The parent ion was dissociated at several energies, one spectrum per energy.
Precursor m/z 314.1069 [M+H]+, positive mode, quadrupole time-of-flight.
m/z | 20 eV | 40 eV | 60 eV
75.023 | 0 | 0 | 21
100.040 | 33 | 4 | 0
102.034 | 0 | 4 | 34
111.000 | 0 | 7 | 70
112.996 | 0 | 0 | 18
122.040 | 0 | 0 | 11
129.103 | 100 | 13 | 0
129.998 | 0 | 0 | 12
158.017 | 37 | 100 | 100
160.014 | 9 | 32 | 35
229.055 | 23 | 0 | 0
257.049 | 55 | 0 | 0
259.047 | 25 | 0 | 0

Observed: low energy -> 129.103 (C6H13N2O+) base peak; high energy -> 158.017 (C7H6ClFN+) base peak.
Fragment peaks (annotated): 257.049 C11H11ClFN2O2+, 229.055 C10H11ClFN2O+, 158.017 C7H6ClFN+, 129.998 C6H4ClF+, 129.103 C6H13N2O+, 122.040 C7H5FN+, 102.034 C7H4N+, 100.040 C4H6NO2+. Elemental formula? C14H17ClFN3O2. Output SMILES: CN(CC(=O)NC1CC1)C(=O)CNc1ccc(Cl)cc1F. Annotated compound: 2-[(4-chloro-2-fluorophenyl)amino]-N-[(cyclopropylcarbamoyl)methyl]-N-methylacetamide.
